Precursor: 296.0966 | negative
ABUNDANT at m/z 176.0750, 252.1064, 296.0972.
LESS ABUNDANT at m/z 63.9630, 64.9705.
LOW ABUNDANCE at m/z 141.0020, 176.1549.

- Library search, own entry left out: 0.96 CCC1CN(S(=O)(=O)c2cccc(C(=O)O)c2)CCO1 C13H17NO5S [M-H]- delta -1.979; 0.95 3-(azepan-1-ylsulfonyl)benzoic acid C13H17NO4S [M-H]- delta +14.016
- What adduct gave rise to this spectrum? [M-H]-
- what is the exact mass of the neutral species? 297.1035
- Which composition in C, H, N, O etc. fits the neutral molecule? C14H19NO4S
- Elemental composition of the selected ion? C14H18NO4S-
- Assign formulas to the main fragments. 252.1064 C13H18NO2S-; 176.0750 C7H14NO2S-; 64.9705 HO2S-; 63.9630 O2S-
- Annotation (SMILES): CC1CC(C)CN(S(=O)(=O)c2cccc(C(=O)O)c2)C1
- Instrument: Bruker timsTOF Pro 2
- Collision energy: 20/40/60 eV combined
- Collision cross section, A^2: 172.3
